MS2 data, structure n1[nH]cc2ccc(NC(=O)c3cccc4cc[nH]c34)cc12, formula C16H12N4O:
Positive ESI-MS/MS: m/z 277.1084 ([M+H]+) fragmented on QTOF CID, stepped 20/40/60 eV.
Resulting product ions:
80.0501 (9), 89.0392 (17), 90.0354 (7), 107.0610 (15), 116.0499 (68), 117.0473 (16), 118.0658 (3), 133.0639 (3), 134.0716 (80), 144.0449 (100), 160.0509 (5), 259.0980 (4), 277.1088 (45)
Ion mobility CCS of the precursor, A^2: 172.3
